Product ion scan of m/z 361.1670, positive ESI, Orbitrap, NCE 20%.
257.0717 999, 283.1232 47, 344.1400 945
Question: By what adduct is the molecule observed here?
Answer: [M+NH4]+
Question: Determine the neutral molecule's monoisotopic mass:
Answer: 343.1332
Question: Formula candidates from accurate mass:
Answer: C18H18FN3O3 (-0.1 ppm), C14H17N9S (+1.2 ppm), C13H27ClFN3S2 (+3.7 ppm), C14H27Cl2NO4 (+4.3 ppm), C13H27ClNO5P (+4.8 ppm); 32 CHNOPSFCl formulas within 5 ppm
Question: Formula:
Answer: C18H18FN3O3
Question: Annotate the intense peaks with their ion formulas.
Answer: 344.1400 C18H19FN3O3+, 257.0717 C14H10FN2O2+
Question: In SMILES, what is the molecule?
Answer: Cc1ccc(NC(=O)c2ccc(F)cn2)cc1C(=O)N1CCOCC1
